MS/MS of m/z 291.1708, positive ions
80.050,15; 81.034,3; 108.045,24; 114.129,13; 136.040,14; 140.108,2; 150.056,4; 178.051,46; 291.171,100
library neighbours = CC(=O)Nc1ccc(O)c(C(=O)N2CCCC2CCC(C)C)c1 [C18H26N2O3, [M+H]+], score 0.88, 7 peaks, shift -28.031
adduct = [M+H]+
formula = C16H22N2O3
precursor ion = C16H23N2O3+
groups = amide; phenol; benzene ring; long alkyl chain
smiles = CC(=O)Nc1ccc(O)c(C(=O)N2CCCCCCC2)c1
instrument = Bruker timsTOF Pro 2
collision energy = stepped 20/40/60 eV
ccs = 168.2
